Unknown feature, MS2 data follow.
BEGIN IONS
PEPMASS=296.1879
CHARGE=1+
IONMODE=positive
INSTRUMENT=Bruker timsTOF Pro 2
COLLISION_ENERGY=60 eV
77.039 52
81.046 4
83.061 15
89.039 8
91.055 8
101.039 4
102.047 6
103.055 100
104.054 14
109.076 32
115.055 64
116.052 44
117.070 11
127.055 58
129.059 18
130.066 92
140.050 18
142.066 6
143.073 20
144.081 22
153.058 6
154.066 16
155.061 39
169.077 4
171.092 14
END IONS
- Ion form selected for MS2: [M+H]+
- Mass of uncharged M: 295.1797
- Any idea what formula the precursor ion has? C17H22N5+
- Which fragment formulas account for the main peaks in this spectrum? 155.061 C10H7N2+; 109.076 C6H9N2+; 77.039 C6H5+
- Going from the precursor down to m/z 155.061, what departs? C7H15N3
- what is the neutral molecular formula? C17H21N5
- Annotation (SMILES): CC(NCc1cn(C)nc1-c1ccccc1)c1nccn1C
